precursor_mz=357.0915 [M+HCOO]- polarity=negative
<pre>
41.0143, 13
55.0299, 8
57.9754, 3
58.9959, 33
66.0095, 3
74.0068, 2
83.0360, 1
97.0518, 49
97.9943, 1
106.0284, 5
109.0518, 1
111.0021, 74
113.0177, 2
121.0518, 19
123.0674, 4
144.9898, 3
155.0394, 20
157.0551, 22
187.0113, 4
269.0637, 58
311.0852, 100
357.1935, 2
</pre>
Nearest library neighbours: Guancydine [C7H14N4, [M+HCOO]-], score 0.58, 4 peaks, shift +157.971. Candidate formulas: C11H15F3N2O5 (0.0 ppm), C9H17F5N2O2S (+0.7 ppm), C25H12 (-1.9 ppm), C10H16N8S2 (-2.0 ppm), C11H22Cl2N4S (-3.0 ppm); 26 CHNOPSFCl formulas within 5 ppm. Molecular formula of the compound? C10H16N8S2. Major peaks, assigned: 311.0852 C10H15N8S2-; 269.0637 C9H13N6S2-; 111.0021 C4H3N2S-; 97.0518 C3H5N4-; 58.9959 C2H3S-. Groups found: nitrile, guanidine, thioether, thiazole. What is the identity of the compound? Tiotidine. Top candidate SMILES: CN=C(NC#N)NCCSCc1csc(N=C(N)N)n1. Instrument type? Orbitrap ID-X, MSn scans merged into one pseudo-MS2. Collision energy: NCE 15/20/40/60 merged.
